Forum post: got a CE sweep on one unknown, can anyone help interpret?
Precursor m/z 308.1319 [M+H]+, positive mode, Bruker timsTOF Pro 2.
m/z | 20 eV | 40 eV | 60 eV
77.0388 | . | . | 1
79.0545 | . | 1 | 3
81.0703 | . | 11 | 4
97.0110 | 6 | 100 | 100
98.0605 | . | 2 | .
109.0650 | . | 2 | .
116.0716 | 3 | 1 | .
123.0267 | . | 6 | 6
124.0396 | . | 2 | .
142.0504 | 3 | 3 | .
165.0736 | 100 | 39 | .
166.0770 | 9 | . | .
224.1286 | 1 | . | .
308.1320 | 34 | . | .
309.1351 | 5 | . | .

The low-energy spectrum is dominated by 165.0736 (C10H13S+), the high-energy spectrum by 97.0110 (C5H5S+).
For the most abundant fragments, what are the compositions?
165.0736 C10H13S+; 97.0110 C5H5S+; 81.0703 C6H9+
Which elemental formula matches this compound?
C16H21NO3S
Suggested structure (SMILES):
OC(=O)C1CCN(C(=O)C2(c3cccs3)CCCCC2)C1
Name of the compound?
1-[1-(thiophen-2-yl)cyclohexanecarbonyl]pyrrolidine-3-carboxylic acid
